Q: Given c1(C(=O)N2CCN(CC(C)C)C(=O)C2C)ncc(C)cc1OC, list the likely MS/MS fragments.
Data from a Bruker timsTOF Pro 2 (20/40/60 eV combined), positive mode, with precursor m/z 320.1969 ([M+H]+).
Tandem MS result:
320.1971 (42), 292.2020 (3), 193.0975 (8), 150.0556 (87), 149.0713 (3), 122.0604 (22), 92.0499 (100), 65.0392 (5)
CCS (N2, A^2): 179.2
